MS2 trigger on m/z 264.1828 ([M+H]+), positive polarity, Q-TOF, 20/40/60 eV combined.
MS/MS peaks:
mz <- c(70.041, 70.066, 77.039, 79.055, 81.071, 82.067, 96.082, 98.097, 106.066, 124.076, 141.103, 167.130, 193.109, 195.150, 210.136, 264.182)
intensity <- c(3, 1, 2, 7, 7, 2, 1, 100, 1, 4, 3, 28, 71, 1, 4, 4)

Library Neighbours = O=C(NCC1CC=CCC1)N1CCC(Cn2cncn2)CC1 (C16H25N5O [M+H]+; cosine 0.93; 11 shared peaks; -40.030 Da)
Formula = C13H21N5O
Precursor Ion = C13H22N5O+
Groups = urea; piperidine
Smiles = C=CC(C)NC(=O)N1CCC(Cn2cncn2)CC1
